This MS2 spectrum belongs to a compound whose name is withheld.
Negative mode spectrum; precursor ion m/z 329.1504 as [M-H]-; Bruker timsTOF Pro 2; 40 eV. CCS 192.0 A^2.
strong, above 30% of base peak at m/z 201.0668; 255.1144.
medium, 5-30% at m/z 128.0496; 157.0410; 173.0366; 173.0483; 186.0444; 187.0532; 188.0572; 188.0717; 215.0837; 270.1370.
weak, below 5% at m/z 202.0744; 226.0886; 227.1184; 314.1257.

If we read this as [M-H]-, the neutral should be 329.1504 + 1.0073 = 330.1577 Da.
Even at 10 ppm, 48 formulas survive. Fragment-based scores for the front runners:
C18H22N2O4 -0.9 ppm, 100%
C14H29F2O2PS -5.2 ppm, 87%
C14H18N8O2 +7.3 ppm, 100%
C16H19FN6O -8.4 ppm, 93%
On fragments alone C18H22N2O4 and C14H18N8O2 are a draw. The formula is C18H22N2O4 (-0.9 ppm, RDBE 9).
Explained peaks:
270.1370 C16H18N2O2-, loss of C2H3O2
255.1144 C15H15N2O2-, loss of C3H6O2
215.0837 C12H11N2O2-, loss of C6H10O2
201.0668 C11H9N2O2-, loss of C7H12O2
188.0717 C11H10NO2-, loss of C7H11NO2
188.0572 C10H8N2O2-, loss of C8H13O2
186.0444 C10H6N2O2-, loss of C8H15O2
173.0483 C10H7NO2-, loss of C8H14NO2
157.0410 C9H5N2O-, loss of C9H16O3
Annotated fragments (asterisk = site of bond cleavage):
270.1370 *C1CCCN(c2ccnc3cc(OC)c(OC)cc23)C1
201.0668 *N(*)c1ccnc2cc(OC)c(OC)cc12
188.0717 *c1ccnc2cc(OC)c(OC)cc12
So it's n1ccc(N2CCCC(CC(=O)O)C2)c2cc(OC)c(OC)cc12, which fits C18H22N2O4.
